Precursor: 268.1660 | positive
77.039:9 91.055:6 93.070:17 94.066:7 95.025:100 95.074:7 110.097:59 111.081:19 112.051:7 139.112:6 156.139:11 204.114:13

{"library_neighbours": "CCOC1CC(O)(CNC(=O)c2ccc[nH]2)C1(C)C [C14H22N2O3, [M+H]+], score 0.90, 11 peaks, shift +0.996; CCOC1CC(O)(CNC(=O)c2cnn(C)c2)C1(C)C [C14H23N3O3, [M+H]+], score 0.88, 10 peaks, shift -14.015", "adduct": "[M+H]+", "formula": "C13H21N3O3", "fragments": "204.114 C11H14N3O+, 156.139 C9H18NO+, 111.081 C7H11O+, 110.097 C7H12N+, 95.074 C6H9N+, 95.025 C4H3N2O+, 93.070 C7H9+, 77.039 C6H5+", "smiles": "CCOC1CC(O)(CNC(=O)c2cn[nH]c2)C1(C)C", "instrument": "Bruker timsTOF Pro 2", "collision_energy": "20/40/60 eV combined", "ccs": "164.1"}
